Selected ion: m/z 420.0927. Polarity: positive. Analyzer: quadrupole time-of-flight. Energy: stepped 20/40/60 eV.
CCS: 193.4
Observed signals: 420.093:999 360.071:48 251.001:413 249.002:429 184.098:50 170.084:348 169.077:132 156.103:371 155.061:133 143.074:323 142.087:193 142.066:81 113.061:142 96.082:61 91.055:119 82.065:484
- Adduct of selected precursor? [M+H]+
- Formula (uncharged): C19H22BrN3O3
- Putative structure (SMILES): COC(=O)C1CCN(C(=O)Cn2cc(Br)c(-c3ccc(C)cc3)n2)CC1
